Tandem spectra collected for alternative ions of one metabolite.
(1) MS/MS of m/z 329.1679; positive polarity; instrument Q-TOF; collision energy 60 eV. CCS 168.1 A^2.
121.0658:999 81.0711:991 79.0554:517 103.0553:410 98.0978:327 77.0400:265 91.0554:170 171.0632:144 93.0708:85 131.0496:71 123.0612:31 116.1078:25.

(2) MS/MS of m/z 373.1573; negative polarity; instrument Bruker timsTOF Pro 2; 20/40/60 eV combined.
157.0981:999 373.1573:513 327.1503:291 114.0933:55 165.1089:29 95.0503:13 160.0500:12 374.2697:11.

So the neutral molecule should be 328.1606 from 329.1679 as [M+H]+; 328.1591 from 373.1573 as [M+HCOO]-.
1. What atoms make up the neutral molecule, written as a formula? C16H22F2N2O3
2. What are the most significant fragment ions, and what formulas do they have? from the [M+HCOO]- precursor, 327.1503 C16H21F2N2O3-; 157.0981 C7H13N2O2-; 114.0933 C6H12NO-
3. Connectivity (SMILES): O=C(NCCc1ccc(OC(F)F)cc1)NCC1CCCC1O
